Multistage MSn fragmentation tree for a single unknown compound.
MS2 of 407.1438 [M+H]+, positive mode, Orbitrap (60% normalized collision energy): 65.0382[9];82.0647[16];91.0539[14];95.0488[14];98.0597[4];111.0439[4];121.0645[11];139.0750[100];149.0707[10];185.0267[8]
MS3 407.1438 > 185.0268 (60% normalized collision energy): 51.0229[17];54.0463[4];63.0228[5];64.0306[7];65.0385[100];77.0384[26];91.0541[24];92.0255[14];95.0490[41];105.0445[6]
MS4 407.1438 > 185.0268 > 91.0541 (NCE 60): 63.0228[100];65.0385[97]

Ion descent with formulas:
C20H24FN2O4S+ -(C12H15FN2O)-> C8H9O3S+ -(CH2O3S)-> C7H7+
Formula: C20H23FN2O4S
Smiles: CCOc1cccc(S(=O)(=O)N2CCC(C(=O)Nc3ccc(F)cc3)CC2)c1
